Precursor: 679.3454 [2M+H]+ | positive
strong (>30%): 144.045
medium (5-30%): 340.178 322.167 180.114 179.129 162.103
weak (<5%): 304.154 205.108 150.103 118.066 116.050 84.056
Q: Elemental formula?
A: C18H21N5O2
Q: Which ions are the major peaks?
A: 322.167 C18H20N5O+; 162.103 C9H12N3+; 144.045 C9H6NO+
Q: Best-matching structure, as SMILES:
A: Cn1cnnc1C1CC(O)C(CNC(=O)c2cc3ccccn3c2)C1
Q: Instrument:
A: Bruker timsTOF Pro 2
Q: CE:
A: 60 eV
Q: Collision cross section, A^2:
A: 248.7
